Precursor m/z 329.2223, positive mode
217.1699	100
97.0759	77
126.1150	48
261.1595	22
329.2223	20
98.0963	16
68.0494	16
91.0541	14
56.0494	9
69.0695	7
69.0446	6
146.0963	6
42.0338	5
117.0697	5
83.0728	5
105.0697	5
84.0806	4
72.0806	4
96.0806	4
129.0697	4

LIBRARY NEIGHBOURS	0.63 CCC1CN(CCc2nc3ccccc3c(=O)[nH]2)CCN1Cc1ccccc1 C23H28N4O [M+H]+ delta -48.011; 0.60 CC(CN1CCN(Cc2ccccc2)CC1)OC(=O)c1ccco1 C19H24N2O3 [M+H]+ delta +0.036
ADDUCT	[M+H]+
CANDIDATE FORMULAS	C20H28N2O2 (-0.2 ppm), C12H30ClFN6O (-1.0 ppm), C17H32ClF3 (+1.7 ppm), C13H28N8S (-2.3 ppm), C17H29FN2O3 (-3.6 ppm); 11 CHNOPSFCl formulas within 5 ppm
FORMULA	C20H28N2O2
FRAGMENTS	217.1699 C14H21N2+, 126.1150 C7H14N2+, 97.0759 C5H9N2+
GROUPS	tertiary amine, carbamate, benzene ring, piperazine
SMILES	O=C(OC1CCCC1)N1CCN(C2CC2)CC1Cc1ccccc1
NAME	cyclopentyl 2-benzyl-4-cyclopropylpiperazine-1-carboxylate
INSTRUMENT	Orbitrap ID-X, MSn scans merged into one pseudo-MS2
COLLISION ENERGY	merged NCE 20/30/40/60
